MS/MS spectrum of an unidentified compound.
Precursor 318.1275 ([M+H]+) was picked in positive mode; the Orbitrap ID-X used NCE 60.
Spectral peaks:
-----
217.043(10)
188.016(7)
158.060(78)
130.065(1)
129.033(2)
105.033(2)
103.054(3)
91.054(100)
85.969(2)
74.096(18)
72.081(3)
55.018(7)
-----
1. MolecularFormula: C16H19N3O2S
2. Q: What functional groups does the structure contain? amide, thioether, benzene ring, pyrimidine
3. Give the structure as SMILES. c1ccc(-c2cc(=O)nc(SCC(=O)N(CC)CC)[nH]2)cc1
